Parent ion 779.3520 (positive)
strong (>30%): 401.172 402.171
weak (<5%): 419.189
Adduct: [2M+Na]+
Formula: C19H27ClN4O2
Instrument: Bruker timsTOF Pro 2
Collision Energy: 40 eV
Ccs: 274.0
